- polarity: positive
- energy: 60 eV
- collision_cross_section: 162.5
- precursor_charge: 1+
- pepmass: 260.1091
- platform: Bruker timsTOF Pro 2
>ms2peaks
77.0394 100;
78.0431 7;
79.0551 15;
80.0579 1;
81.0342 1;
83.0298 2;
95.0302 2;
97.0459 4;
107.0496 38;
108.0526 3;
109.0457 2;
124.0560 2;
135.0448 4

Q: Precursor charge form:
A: [M+H]+
Q: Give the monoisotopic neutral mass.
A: 259.1009
Q: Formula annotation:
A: C15H14FNO2
Q: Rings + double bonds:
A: 9
Q: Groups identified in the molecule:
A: amide, phenol, benzene ring, aryl fluoride
Q: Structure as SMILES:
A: Cc1cc(O)cc(C(=O)Nc2ccc(C)c(F)c2)c1
